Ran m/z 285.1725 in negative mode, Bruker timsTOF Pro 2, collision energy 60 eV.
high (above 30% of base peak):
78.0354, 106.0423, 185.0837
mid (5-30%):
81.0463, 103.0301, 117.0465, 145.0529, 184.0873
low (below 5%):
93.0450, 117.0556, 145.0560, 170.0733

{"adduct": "[M-H]-", "candidate_formulas": "C16H22N4O (+1.5 ppm), C15H27ClN2O (-4.9 ppm), C10H24F2N4O3 (-6.5 ppm); 10 CHNOPSFCl formulas within 10 ppm", "formula": "C16H22N4O", "precursor_ion": "C16H21N4O-", "smiles": "Cc1cc(NC(CO)CC(C)C)nc(-c2ccncc2)n1"}
